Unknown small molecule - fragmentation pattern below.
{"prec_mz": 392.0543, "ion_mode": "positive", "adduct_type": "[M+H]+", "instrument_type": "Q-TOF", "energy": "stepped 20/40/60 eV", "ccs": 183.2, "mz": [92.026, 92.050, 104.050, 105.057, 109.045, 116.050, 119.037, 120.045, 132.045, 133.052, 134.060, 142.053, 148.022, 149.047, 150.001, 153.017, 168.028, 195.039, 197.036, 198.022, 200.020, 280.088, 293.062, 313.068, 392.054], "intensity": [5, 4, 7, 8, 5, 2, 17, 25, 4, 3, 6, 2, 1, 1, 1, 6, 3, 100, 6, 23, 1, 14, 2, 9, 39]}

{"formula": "C17H14FN3O3S2", "groups": "amide; aniline nitrogen; sulfonamide; benzene ring; thiazole; aryl fluoride", "name": "N-[4-(2-fluorophenyl)-1,3-thiazol-2-yl]-2-methanesulfonamidobenzamide", "smiles": "CS(=O)(=O)Nc1ccccc1C(=O)Nc1nc(-c2ccccc2F)cs1"}
